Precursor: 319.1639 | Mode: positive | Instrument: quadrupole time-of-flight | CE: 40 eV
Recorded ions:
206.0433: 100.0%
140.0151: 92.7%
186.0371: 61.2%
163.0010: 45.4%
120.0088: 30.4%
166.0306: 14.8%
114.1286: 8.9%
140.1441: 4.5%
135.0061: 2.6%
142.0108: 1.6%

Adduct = [M+H]+
Neutral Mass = 318.1555
Formula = C15H21F3N2O2
Name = N-[2-(2-ethylpiperidin-1-yl)ethyl]-2-(trifluoromethyl)furan-3-carboxamide
Smiles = CCC1CCCCN1CCNC(=O)c1ccoc1C(F)(F)F
